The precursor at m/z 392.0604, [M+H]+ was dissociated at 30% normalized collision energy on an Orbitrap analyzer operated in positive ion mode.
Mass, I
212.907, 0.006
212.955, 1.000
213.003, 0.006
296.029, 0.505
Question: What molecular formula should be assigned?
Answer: C17H18BrN3O3
Question: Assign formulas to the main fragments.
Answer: 296.029 C13H15BrNO2+, 212.955 C8H6BrO2+
Question: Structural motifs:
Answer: amide, methoxy, benzene ring, piperidine, pyrimidine, aryl bromide
Question: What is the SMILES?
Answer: COc1ccc(Br)c(C(=O)N2CCCC(Oc3ccncn3)C2)c1
